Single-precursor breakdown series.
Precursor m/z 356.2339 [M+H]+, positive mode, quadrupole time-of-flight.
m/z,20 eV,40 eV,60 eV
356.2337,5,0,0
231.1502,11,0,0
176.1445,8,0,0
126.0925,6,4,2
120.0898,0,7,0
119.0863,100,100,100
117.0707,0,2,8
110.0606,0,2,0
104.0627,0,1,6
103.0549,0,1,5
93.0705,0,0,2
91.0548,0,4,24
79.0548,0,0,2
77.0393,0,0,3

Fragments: 231.1502 C14H19N2O+; 119.0863 C9H11+; 91.0548 C7H7+
Formula: C21H29N3O2
Smiles: c1(C)cc(CN(C(=O)NCc2c(CC)noc2CC)C2CC2)ccc1C
